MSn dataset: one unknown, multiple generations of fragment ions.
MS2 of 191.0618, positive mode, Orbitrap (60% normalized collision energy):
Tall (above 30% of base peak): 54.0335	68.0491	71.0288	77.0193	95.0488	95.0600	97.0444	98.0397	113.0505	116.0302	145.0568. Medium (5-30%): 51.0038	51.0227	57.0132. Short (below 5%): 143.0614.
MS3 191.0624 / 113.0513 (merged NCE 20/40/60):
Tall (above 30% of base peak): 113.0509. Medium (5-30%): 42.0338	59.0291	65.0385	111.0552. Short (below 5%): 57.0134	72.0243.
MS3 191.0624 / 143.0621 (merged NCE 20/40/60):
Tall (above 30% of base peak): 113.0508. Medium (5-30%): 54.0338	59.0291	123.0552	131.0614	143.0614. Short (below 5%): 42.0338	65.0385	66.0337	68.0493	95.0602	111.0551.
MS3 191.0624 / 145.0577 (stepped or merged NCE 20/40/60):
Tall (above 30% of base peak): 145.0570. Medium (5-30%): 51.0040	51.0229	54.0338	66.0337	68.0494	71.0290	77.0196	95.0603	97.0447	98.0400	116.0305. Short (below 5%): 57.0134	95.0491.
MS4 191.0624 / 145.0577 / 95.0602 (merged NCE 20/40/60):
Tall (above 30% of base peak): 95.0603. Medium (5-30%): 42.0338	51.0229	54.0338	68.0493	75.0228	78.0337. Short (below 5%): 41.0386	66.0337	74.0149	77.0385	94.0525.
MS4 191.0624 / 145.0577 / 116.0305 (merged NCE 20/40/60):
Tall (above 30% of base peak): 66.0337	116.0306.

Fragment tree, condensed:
C7H9F2N2O2+, minus C2H3FO2 gives C5H6FN2+
C7H9F2N2O2+, minus CH2O2 gives C6H7F2N2+, minus CF2 gives C5H7N2+
C7H9F2N2O2+, minus CH2O2 gives C6H7F2N2+, minus CH3N gives C5H4F2N+
Q: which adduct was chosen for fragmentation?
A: [M+H]+
Q: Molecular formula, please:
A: C7H8F2N2O2
Q: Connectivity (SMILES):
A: Cc1cc(C(F)F)n(CC(=O)O)n1
